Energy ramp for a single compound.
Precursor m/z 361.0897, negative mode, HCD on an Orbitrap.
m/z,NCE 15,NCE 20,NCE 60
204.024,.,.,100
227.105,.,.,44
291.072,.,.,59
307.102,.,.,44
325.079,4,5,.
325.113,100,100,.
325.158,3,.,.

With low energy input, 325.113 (C17H17N4OS-) is the prominent product ion; with high energy input, 204.024 (C9H6N3OS-) is.
Q: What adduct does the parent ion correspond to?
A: [M+Cl]-
Q: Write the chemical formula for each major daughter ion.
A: 325.113 C17H17N4OS-, 307.102 C17H15N4S-, 291.072 C16H11N4S-, 204.024 C9H6N3OS-
Q: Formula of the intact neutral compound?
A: C17H18N4OS
Q: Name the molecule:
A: 3-(DIMETHYLAMINO)-N-[2-METHYL-5-(1H-PYRAZOL-5-YL)THIOPHEN-3-YL]BENZAMIDE
Q: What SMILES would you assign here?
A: c1ccc(N(C)C)cc1C(=O)Nc1cc(-c2ccn[nH]2)sc1C
